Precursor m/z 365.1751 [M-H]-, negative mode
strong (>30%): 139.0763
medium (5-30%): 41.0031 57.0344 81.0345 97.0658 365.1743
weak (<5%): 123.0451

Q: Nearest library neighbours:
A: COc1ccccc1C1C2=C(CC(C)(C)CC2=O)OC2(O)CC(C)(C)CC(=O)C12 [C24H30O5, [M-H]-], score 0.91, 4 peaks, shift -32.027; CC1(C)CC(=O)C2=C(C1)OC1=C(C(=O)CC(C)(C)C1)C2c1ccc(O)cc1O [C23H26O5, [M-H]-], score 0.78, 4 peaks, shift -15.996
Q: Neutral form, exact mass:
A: 366.1831
Q: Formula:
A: C23H26O4
Q: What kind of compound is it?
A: Organoheterocyclic compounds > Benzopyrans > 1-benzopyrans
Q: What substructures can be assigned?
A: ketone, benzene ring
Q: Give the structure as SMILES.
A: CC1(C)CC(=O)C(C2C3=C(CC(C)(C)CC3=O)Oc3ccccc32)C(=O)C1
Q: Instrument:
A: Orbitrap ID-X, MSn scans merged into one pseudo-MS2
Q: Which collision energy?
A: stepped or merged NCE 20/30/40/60
